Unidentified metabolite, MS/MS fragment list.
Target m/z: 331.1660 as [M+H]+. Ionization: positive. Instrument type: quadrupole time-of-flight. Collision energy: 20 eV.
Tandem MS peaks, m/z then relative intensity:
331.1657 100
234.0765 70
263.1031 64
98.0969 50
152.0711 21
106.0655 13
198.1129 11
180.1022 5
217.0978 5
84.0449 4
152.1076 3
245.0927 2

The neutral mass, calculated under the [M+H]+ assumption, is 331.1660 - 1.0073 = 330.1587 Da.
Tolerance 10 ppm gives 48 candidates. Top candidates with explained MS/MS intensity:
C18H22N2O4 +2.3 ppm, 100%
C13H23ClN6O2 +4.9 ppm, 94%
C12H23N6O3P +5.4 ppm, 98%
Formula C18H22N2O4 matches the most product ion signal (+2.3 ppm, 9 rings plus double bonds).
Working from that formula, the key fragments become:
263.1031 C13H15N2O4+, loss of C5H8
234.0765 C12H12NO4+, loss of C6H11N
152.0711 C8H10NO2+, loss of C10H13NO2
106.0655 C7H8N+, loss of C11H15NO4
98.0969 C6H12N+, loss of C12H11NO4
Fragment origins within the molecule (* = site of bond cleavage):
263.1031 *N1CC(C(=O)N(CC(=O)O)c2ccccc2)CC1=O
234.0765 *C(=O)CC(*)C(=O)N(CC(=O)O)c1ccccc1
152.0711 *N(CC(=O)O)c1ccccc1
106.0655 *CN(*)c1ccccc1
In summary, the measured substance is O=C(O)CN(C(=O)C1CC(=O)N(C2CCCC2)C1)c1ccccc1, of composition C18H22N2O4.
